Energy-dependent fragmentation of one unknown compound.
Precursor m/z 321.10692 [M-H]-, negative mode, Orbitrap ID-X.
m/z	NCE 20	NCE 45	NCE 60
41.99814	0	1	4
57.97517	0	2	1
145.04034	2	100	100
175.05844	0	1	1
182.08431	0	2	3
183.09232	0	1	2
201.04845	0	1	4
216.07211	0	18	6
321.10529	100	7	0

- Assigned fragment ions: 216.07211 C12H12N2S-
- Elemental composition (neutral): C19H18N2OS
- Candidate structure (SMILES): Cc1cc(C)c(-c2csc(NC(=O)c3ccccc3)n2)c(C)c1
- Title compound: INH6
